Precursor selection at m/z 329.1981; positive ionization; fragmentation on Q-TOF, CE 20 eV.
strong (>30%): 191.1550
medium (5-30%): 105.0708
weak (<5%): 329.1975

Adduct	[M+H]+
Formula	C18H24N4O2
Name	N-(3,5-dimethyl-1,2-oxazol-4-yl)-4-[(3-methylphenyl)methyl]piperazine-1-carboxamide
Smiles	Cc1cccc(CN2CCN(C(=O)Nc3c(C)noc3C)CC2)c1
